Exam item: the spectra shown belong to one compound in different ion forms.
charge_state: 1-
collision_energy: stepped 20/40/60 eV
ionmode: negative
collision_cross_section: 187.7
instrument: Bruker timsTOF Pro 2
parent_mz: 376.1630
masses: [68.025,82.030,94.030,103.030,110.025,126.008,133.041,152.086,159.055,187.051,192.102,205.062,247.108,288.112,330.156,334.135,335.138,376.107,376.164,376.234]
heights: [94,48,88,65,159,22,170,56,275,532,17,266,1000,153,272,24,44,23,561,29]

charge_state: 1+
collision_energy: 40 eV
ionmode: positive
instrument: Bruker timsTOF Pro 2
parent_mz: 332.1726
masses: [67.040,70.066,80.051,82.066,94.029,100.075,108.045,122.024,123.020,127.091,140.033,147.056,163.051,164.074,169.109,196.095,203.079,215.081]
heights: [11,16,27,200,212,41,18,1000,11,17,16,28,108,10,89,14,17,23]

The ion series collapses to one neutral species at 331.1648 from 376.1630 as [M+HCOO]-, 331.1653 from 332.1726 as [M+H]+.
Formula: C16H21N5O3
Fragments: from the [M+H]+ precursor, 169.109 C7H13N4O+; 163.051 C8H7N2O2+; 122.024 C6H4NO2+; 94.029 C5H4NO+; 82.066 C5H8N+
Smiles: CC(C)Oc1ncccc1C(=O)N1CCC(O)(Cn2ccnn2)C1
